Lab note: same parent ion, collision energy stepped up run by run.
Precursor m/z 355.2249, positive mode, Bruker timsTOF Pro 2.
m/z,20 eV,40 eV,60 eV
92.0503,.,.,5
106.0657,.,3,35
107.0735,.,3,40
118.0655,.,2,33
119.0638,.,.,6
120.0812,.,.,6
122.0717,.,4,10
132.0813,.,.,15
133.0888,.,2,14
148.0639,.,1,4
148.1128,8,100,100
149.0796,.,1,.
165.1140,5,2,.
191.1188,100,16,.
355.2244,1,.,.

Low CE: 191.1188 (C11H15N2O+) most intense. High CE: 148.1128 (C10H14N+) most intense.
1. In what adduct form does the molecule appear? [M+H]+
2. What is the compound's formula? C19H26N6O
3. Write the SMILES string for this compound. Cc1cccnc1C(NC(=O)N1CCN(c2ncccn2)CC1)C(C)C
